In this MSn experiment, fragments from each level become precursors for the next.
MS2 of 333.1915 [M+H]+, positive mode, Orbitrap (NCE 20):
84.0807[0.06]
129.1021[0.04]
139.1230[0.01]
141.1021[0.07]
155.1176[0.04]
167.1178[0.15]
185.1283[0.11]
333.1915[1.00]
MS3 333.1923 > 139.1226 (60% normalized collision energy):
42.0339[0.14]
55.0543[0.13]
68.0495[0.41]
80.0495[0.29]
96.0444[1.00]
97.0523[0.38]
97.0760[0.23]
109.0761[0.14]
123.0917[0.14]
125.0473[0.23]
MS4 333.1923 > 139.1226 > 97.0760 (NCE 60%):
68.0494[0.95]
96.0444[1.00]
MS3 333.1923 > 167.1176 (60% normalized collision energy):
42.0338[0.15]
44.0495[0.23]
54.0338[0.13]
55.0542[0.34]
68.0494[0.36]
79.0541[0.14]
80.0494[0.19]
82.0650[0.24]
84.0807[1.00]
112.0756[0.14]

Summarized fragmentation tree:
C17H25N4O3+ -(C9H10N2O3)-> C8H15N2+ -(C3H6)-> C5H9N2+
C17H25N4O3+ -(C8H10N2O2)-> C9H15N2O+
Which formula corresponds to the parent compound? C17H24N4O3
SMILES: COc1cncc(C(=O)NC2CN(C3CCCN(C)C3=O)C2)c1C
